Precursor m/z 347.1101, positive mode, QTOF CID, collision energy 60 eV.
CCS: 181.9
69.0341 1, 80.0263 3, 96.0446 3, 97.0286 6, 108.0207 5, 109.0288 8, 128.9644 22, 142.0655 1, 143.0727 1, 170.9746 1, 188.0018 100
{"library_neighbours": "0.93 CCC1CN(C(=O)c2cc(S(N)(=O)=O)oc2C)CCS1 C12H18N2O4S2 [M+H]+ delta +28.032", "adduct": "[M+H]+", "formula": "C14H22N2O4S2", "fragments": "188.0018 C6H6NO4S+; 128.9644 C4HO3S+; 109.0288 C6H5O2+", "smiles": "CCC1(CC)CN(C(=O)c2cc(S(N)(=O)=O)oc2C)CCS1"}
